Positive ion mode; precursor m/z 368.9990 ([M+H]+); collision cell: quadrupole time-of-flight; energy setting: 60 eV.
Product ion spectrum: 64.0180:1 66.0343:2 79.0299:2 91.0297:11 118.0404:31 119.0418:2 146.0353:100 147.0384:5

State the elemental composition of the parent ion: C16H10BrN4O2+
Base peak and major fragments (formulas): 146.0353 C7H4N3O+; 118.0404 C6H4N3+
Deduce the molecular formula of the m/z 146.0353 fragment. C7H4N3O+
Assigned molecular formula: C16H9BrN4O2
Note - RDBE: 14
Tentative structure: O=C(Oc1cnc2c(Br)cccc2c1)c1cnn2cccnc12
